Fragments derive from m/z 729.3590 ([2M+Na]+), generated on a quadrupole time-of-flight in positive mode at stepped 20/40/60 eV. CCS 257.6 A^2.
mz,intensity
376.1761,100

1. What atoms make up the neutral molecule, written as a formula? C19H23N5O2
